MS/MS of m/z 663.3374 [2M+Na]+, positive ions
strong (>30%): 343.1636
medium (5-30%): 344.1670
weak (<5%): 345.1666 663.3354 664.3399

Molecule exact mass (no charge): 320.1736. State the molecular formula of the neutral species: C17H24N2O4. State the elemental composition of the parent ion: C34H48N4NaO8+. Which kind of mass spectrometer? Bruker timsTOF Pro 2. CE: 20 eV. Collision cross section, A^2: 250.2.
